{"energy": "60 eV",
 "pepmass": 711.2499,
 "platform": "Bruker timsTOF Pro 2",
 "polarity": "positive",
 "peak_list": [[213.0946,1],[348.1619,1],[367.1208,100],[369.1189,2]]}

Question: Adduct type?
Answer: [2M+Na]+
Question: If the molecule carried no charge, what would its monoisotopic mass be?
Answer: 344.1307
Question: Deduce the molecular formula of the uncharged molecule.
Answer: C17H20N4O2S
Question: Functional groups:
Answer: sulfone; nitrile; benzene ring; pyrazole
Question: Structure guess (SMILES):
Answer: CS(=O)(=O)c1ccccc1-n1cc(NC2CCCC(C#N)C2)cn1
